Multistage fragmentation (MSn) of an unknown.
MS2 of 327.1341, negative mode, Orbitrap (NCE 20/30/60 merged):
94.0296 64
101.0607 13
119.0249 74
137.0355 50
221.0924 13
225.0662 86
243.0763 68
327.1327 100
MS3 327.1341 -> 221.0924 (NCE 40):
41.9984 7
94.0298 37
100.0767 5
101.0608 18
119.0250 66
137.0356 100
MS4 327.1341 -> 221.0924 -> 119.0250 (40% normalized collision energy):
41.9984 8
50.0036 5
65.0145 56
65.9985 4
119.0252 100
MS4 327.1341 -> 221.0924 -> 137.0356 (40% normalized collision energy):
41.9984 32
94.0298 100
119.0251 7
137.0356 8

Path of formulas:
C18H19N2O4- -(C7H6O)-> C11H13N2O3- -(C5H10O2)-> C6H3N2O-
C18H19N2O4- -(C7H6O)-> C11H13N2O3- -(C5H8O)-> C6H5N2O2-
Adduct: [M-H]-
Formula: C18H20N2O4
Class: Organoheterocyclic compounds > Pyridines and derivatives > Pyridinecarboxylic acids and derivatives
Smiles: CC(C)CC(=O)n1cc(C(N)=O)c(=O)cc1C(O)c1ccccc1
